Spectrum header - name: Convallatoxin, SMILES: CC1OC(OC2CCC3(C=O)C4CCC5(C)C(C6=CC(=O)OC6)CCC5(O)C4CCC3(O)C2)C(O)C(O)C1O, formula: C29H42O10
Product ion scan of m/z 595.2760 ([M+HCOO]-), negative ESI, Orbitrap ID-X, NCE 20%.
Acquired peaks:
strong (>30%): 385.2013 [C23H29O5-] 163.0603 [C6H11O5-] 549.2707 [C29H41O10-]
medium (5-30%): 403.2118 [C23H31O6-] 103.0395 [C4H7O3-] 89.0238 [C3H5O3-] 59.0132 [C2H3O2-] 595.2747
